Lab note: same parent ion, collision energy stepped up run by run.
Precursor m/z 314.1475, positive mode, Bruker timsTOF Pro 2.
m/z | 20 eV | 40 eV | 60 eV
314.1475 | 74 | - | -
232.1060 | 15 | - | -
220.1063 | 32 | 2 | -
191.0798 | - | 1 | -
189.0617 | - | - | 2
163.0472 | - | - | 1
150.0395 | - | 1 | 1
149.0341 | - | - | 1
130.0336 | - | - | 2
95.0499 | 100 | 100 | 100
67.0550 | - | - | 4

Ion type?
[M+H]+
Assign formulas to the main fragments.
232.1060 C10H13F3N3+; 220.1063 C9H13F3N3+; 95.0499 C6H7O+
Give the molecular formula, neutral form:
C15H18F3N3O
Candidate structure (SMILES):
Cc1ccc(CNCC2CCc3nc(C(F)(F)F)cn3C2)o1
Molecule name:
[(5-methylfuran-2-yl)methyl]({[2-(trifluoromethyl)-5H,6H,7H,8H-imidazo[1,2-a]pyridin-6-yl]methyl})amine
